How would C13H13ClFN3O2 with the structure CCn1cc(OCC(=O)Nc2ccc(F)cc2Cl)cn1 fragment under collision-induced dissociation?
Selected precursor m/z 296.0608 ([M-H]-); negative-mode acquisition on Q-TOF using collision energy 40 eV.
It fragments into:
Abundant (above 30% of base peak): m/z 183.996
Less abundant (5-30%): m/z 111.056 [C5H7N2O-] / 144.001 [C6H4ClFN-] / 149.025
Low abundance (below 5%): m/z 84.044
CCS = 165.2
